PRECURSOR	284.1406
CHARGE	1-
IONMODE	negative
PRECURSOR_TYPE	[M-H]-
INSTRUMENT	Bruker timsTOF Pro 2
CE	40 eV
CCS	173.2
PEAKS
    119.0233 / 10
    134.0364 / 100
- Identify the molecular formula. C16H19N3O2
- Determine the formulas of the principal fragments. 134.0364 C6H4N3O-; 119.0233 C6H3N2O-
- What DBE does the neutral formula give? 9
- Inferred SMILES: O=c1[nH]cccc1-c1noc(C2CC2C2CCCCC2)n1
